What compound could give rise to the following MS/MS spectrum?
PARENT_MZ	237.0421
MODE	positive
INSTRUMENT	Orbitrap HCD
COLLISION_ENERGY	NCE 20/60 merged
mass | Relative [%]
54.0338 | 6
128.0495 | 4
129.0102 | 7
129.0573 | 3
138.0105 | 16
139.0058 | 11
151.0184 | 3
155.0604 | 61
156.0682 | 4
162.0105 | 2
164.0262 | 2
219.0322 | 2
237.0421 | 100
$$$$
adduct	[M+H]+
formula	C11H9ClN2O2
smiles	c1cccc(-n2cc(C)c(C(=O)O)n2)c1Cl
name	1-(2-chlorophenyl)-4-methyl-1H-pyrazole-3-carboxylic acid
